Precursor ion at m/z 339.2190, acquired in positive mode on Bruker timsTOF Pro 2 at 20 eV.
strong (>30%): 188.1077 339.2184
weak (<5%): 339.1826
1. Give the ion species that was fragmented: [M+H]+
2. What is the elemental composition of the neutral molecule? C20H26N4O
3. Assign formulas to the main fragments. 188.1077 C12H14NO+
4. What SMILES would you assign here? C1CCN(C(=O)c2ccc(N3CCCCC3)cc2)CC1c1ncc[nH]1
